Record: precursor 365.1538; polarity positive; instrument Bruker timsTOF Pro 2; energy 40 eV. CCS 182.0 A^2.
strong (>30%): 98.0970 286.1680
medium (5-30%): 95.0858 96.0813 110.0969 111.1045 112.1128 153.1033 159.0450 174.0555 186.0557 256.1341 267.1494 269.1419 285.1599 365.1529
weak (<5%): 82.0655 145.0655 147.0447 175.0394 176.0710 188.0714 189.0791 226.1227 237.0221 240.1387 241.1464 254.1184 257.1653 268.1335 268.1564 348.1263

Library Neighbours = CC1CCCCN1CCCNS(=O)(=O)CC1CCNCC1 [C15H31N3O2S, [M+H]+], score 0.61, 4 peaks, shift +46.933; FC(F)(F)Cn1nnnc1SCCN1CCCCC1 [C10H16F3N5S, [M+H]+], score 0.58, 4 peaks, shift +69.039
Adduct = [M+H]+
Candidate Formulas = C18H24N2O4S (+2.3 ppm), C16H26F2N2OS2 (+2.9 ppm), C20H22F2O4 (-5.7 ppm), C11H25FN2O10 (-7.7 ppm); 89 CHNOPSFCl formulas within 10 ppm
Formula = C18H24N2O4S
Smiles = CC1CCCN(C(=O)c2oc3ccccc3c2CS(C)(=O)=O)C1CN
Name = 1-{1-[3-(methanesulfonylmethyl)-1-benzofuran-2-carbonyl]-3-methylpiperidin-2-yl}methanamine
